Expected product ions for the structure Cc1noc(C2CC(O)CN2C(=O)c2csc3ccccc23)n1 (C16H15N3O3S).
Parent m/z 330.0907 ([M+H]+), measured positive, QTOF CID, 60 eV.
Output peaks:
mass_to_charge = { 133.0110, 161.0058, 89.0388 };
ab = { 1000, 859, 551 };
